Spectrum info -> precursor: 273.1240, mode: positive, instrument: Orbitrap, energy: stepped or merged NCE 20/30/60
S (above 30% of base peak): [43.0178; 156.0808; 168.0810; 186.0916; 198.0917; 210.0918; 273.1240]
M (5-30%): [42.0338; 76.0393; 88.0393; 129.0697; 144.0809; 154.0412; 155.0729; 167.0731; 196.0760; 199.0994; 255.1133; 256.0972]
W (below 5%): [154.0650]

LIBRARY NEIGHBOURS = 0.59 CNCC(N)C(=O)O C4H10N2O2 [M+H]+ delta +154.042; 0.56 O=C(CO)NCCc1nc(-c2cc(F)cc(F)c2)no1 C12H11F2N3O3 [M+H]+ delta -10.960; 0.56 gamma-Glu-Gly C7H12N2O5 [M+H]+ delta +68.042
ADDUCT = [M+H]+
FORMULA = C15H16N2O3
FRAGMENTS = 210.0918 C14H12NO+; 198.0917 C13H12NO+; 186.0916 C12H12NO+; 168.0810 C12H10N+; 156.0808 C11H10N+; 144.0809 C10H10N+; 88.0393 C3H6NO2+; 43.0178 C2H3O+
GROUPS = carboxylic acid, ketone, primary amine, aniline nitrogen, benzene ring
NAME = L-ANAP
SMILES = CC(=O)c1ccc2cc(NCC(N)C(=O)O)ccc2c1
